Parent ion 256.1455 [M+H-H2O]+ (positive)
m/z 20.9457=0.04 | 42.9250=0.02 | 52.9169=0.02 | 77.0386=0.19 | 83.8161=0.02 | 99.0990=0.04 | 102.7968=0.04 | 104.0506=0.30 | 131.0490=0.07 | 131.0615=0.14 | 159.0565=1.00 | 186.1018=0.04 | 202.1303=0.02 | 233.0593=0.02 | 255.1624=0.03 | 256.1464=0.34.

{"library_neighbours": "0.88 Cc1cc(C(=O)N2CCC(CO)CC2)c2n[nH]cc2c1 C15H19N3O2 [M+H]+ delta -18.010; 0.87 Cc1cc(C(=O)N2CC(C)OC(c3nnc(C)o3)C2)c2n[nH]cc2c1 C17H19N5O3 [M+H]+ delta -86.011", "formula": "C15H19N3O2", "groups": "amide, alcohol, benzene ring, pyrrolidine, pyrazole", "name": "[2-methyl-1-(5-methyl-2H-indazole-7-carbonyl)pyrrolidin-2-yl]methanol", "smiles": "Cc1cc(C(=O)N2CCCC2(C)CO)c2n[nH]cc2c1", "instrument": "Bruker timsTOF Pro 2", "collision_energy": "20/40/60 eV combined", "ccs": "161.4"}
